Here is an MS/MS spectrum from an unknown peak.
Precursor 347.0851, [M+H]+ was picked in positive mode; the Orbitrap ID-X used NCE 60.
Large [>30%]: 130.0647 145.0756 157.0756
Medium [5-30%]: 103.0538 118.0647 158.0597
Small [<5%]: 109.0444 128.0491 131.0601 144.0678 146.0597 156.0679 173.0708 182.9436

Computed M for [M+H]+: 347.0851 - 1.0073 = 346.0778
Neutral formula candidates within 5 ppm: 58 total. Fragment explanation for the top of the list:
C12H16ClFN6OS -0.2 ppm, 100%
C14H13F3N2O5 +0.5 ppm, 100%
C10H12F2N8O2S +1.8 ppm, 100%
C17H15FN2O3S -2.7 ppm, 100%
C15H9F3N6O -3.4 ppm, 100%
C17H15FN2O3S or C14H13F3N2O5? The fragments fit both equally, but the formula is C17H15FN2O3S (-2.7 ppm, RDBE 11).
With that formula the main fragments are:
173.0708 C10H9N2O+, loss of C7H7FO2S
158.0597 C10H8NO+, loss of C7H8FNO2S
157.0756 C10H9N2+, loss of C7H7FO3S
145.0756 C9H9N2+, loss of C8H7FO3S
130.0647 C9H8N+, loss of C8H8FNO3S
118.0647 C8H8N+, loss of C9H8FNO3S
We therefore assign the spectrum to Cc1cc(F)ccc1S(=O)(=O)NCc1cccnc1-c1ccco1, a compound of formula C17H15FN2O3S.
